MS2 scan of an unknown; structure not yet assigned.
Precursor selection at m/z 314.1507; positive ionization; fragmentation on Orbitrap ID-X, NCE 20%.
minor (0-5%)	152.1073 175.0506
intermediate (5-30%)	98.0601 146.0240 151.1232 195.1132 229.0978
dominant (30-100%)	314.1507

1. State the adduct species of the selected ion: [M+H]+
2. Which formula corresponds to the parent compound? C17H19N3O3
3. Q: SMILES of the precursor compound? O=C(c1cc2ncccc2o1)N1CCCC(N2CCCC2=O)C1
